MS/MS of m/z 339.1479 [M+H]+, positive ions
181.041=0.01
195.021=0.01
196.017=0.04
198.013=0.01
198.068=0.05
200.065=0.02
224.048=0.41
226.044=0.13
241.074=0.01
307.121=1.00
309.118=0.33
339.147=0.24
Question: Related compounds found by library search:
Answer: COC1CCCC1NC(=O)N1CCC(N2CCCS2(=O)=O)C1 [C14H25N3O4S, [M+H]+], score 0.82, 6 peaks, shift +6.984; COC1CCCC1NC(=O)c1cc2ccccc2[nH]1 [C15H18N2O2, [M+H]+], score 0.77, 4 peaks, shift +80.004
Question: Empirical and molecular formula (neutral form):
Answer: C17H23ClN2O3
Question: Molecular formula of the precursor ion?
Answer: C17H24ClN2O3+
Question: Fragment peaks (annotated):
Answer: 307.121 C16H20ClN2O2+, 224.048 C11H11ClNO2+, 198.068 C10H13ClNO+, 196.017 C9H7ClNO2+
Question: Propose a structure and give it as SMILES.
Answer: COC1(CNC(=O)N2CCC(Oc3ccccc3Cl)C2)CCC1
Question: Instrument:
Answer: Bruker timsTOF Pro 2
Question: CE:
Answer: 20 eV
Question: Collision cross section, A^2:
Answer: 177.1
